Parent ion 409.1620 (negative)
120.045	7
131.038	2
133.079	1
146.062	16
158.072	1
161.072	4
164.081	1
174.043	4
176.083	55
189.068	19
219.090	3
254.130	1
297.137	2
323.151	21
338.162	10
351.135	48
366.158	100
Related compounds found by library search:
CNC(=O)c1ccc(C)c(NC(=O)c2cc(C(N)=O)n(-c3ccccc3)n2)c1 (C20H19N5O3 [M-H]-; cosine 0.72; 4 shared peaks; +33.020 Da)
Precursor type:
[M-H]-
Formula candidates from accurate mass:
C16H27FN2O9 (-1.9 ppm), C20H22N6O4 (-2.4 ppm), C19H27ClN4O4 (-6.8 ppm), C19H33Cl2FN2S (-8.0 ppm), C17H27N6O2PS (+9.5 ppm); 142 CHNOPSFCl formulas within 10 ppm
Molecular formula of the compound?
C20H22N6O4
Which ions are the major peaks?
366.158 C19H20N5O3-; 323.151 C18H19N4O2-; 189.068 C10H9N2O2-; 176.083 C9H10N3O-; 146.062 C9H8NO-
Which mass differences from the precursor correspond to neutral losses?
CHNO (isocyanic acid) to 366.158
Structure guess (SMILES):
CC1(c2cccc(C(=O)NCC3CCn4ncc(C(N)=O)c4C3)c2)NC(=O)NC1=O
MS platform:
Bruker timsTOF Pro 2
Collision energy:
40 eV
CCS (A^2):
193.5
